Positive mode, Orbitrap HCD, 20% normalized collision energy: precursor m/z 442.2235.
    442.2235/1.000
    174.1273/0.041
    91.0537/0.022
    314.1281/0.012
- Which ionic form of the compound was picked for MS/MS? [M+H]+
- State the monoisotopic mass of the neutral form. 441.2165
- Candidate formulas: C18H28F5N5O2 (-0.2 ppm), C26H27N5O2 (-0.6 ppm), C15H32FN7O5S (-1.7 ppm), C23H36FNO2S2 (-2.1 ppm), C20H32ClN5O4 (+4.4 ppm); 53 CHNOPSFCl formulas within 5 ppm
- Best-fit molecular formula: C26H27N5O2
- Proposed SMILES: O=C(Cn1c(=O)n(-c2ccccc2)c2ncccc21)NC1CCN(Cc2ccccc2)CC1
- Proposed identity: N-(1-BENZYLPIPERIDIN-4-YL)-2-{2-OXO-3-PHENYL-1H,2H,3H-IMIDAZO[4,5-B]PYRIDIN-1-YL}ACETAMIDE
